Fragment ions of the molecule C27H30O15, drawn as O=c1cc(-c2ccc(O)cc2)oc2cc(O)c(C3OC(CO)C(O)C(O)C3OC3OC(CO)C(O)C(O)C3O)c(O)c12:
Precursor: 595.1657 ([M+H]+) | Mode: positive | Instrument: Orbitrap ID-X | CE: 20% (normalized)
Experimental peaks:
271.060 27 C15H11O5+
283.061 60 C16H11O5+
313.071 514 C17H13O6+
337.071 258 C19H13O6+
367.081 317 C20H15O7+
379.081 112 C21H15O7+
397.092 188 C21H17O8+
415.102 532 C21H19O9+
433.113 999 C21H21O10+
595.165 33 C27H31O15+
